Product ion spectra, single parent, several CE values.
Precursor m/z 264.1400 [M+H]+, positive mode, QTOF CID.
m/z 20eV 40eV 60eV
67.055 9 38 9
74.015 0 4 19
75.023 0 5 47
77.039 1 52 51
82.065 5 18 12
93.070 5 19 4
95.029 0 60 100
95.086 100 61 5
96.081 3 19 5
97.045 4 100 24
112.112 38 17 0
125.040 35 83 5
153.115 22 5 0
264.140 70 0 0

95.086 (C7H11+) is most intense at low collision energy but is overtaken by 95.029 (C6H4F+) at high collision energy.
Q: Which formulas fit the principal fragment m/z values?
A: 153.115 C9H15NO+, 125.040 C7H6FO+, 112.112 C7H14N+, 97.045 C6H6F+, 96.081 C6H10N+, 95.086 C7H11+, 95.029 C6H4F+, 93.070 C7H9+
Q: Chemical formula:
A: C15H18FNO2
Q: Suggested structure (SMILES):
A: O=C(COc1ccccc1F)NC(C1CC1)C1CC1
